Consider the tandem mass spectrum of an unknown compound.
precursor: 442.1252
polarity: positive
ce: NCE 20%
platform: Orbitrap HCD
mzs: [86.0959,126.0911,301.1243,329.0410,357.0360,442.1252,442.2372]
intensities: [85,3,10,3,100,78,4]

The [M+H]+ assignment implies a neutral mass of 442.1252 - 1.0073 = 441.1179 Da.
Formula: C22H23N3O3S2, -0.4 ppm, RDBE 13 (one of 123 candidates at 5 ppm).
Top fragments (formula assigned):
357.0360 C17H13N2O3S2+, loss of piperidine (C5H11N)
126.0911 C7H12NO+, loss of C15H12N2O2S2
86.0959 C5H12N+, loss of C17H12N2O3S2
Fragment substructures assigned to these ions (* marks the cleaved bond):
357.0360 *C(=O)CSc1nc(-c2ccccc2)[nH]c1S(=O)(=O)c1ccccc1
126.0911 *CC(=O)N1CCCCC1
86.0959 *N1CCCCC1
Match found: C22H23N3O3S2 / O=C(CSc1nc(-c2ccccc2)[nH]c1S(=O)(=O)c1ccccc1)N1CCCCC1
